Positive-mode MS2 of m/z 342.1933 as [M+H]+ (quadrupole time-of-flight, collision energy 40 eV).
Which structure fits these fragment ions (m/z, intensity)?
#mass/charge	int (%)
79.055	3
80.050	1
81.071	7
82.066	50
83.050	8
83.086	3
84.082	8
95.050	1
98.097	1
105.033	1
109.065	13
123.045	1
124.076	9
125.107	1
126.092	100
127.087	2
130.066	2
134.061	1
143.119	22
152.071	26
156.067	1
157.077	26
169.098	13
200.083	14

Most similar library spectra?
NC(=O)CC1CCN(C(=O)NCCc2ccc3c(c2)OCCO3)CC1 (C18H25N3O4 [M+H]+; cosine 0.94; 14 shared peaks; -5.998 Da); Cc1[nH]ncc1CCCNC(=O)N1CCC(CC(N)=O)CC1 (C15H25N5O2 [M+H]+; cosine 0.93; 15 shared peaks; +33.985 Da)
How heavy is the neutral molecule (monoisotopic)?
341.1852
Q: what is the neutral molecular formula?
C18H23N5O2
Major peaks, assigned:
157.077 C10H9N2+, 126.092 C7H12NO+, 82.066 C5H8N+
Resolved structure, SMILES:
NC(=O)CC1CCN(C(=O)NCc2cccc(-n3cccn3)c2)CC1
